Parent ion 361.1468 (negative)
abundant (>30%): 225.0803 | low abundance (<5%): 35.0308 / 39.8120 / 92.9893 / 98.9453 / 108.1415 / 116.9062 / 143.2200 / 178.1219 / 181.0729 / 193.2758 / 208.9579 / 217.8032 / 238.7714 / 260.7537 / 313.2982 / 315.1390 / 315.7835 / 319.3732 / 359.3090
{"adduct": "[M-H]-", "neutral_mass": "362.1543", "formula": "C21H19FN4O", "smiles": "c1c(NC(=O)C2(c3cccc(F)c3)CC2)cccc1-c1nc(C2CC2)n[nH]1", "instrument": "Bruker timsTOF Pro 2", "collision_energy": "40 eV", "ccs": "203.7"}
